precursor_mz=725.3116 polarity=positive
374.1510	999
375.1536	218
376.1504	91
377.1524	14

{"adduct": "[2M+Na]+", "formula": "C17H25N3O3S", "instrument": "Bruker timsTOF Pro 2", "collision_energy": "stepped 20/40/60 eV", "ccs": "262.0"}
